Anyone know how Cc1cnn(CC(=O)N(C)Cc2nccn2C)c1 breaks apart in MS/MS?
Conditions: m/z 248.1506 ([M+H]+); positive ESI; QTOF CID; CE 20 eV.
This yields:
> 30 %: 95.061 [C5H7N2+]
5–30 %: 126.103 [C6H12N3+]; 166.098 [C8H12N3O+]; 248.151 [C12H18N5O+]
